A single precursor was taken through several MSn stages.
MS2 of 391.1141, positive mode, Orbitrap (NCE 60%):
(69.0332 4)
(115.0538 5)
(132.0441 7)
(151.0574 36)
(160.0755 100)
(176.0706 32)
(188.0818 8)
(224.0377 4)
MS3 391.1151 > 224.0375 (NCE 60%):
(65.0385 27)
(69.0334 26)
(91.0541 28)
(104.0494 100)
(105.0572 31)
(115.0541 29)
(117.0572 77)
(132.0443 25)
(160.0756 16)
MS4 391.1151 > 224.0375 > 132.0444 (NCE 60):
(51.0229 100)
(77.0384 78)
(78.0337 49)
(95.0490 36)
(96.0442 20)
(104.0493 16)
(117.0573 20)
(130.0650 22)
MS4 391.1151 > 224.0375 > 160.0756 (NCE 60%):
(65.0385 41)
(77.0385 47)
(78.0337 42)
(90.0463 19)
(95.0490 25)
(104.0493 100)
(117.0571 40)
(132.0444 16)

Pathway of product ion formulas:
C19H23N2O3S2+ -(C9H13NS)-> C10H10NO3S+ -(C2H4O2S)-> C8H6NO+
C19H23N2O3S2+ -(C9H13NS)-> C10H10NO3S+ -(O2S)-> C10H10NO+
The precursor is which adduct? [M+H]+
Which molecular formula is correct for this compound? C19H22N2O3S2
Compound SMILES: O=C1CCCN1c1ccc(S(=O)(=O)NCc2csc3c2CCCC3)cc1
